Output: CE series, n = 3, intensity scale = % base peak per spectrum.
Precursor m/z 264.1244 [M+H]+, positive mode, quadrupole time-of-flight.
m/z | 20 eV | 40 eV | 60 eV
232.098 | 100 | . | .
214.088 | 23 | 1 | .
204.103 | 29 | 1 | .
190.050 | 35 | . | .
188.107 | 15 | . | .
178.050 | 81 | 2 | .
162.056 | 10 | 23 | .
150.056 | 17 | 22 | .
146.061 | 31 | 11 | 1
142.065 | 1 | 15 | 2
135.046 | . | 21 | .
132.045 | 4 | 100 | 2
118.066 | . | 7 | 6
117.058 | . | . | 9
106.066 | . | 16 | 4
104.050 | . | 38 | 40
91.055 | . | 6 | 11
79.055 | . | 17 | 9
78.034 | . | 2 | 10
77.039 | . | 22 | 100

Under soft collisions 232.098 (C13H14NO3+) leads; under hard collisions 77.039 (C6H5+) leads.
Major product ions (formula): 232.098 C13H14NO3+, 214.088 C13H12NO2+, 204.103 C12H14NO2+, 190.050 C10H8NO3+, 188.107 C12H14NO+, 178.050 C9H8NO3+, 162.056 C9H8NO2+, 150.056 C8H8NO2+
What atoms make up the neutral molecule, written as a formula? C14H17NO4
Proposed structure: COC(C(=O)Nc1ccc(C)c(C(=O)O)c1)C1CC1
